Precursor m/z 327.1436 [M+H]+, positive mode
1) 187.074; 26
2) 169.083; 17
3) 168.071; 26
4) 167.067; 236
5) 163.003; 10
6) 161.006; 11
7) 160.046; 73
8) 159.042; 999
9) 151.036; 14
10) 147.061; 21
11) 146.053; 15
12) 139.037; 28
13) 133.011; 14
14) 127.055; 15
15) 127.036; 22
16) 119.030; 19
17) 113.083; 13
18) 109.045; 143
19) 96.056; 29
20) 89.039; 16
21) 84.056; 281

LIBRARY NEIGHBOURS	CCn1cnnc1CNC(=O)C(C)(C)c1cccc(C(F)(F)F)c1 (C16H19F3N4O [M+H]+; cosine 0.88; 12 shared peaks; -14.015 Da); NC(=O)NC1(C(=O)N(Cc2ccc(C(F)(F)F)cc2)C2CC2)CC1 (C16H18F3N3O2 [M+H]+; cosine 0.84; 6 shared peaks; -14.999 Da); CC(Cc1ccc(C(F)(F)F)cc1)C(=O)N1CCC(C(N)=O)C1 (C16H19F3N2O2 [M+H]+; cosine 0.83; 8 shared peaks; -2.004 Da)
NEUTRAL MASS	326.1354
FORMULA	C15H17F3N4O
SMILES	Cn1cnnc1CNC(=O)C(C)(C)c1cccc(C(F)(F)F)c1
INSTRUMENT	Bruker timsTOF Pro 2
COLLISION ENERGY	60 eV
CCS	170.4
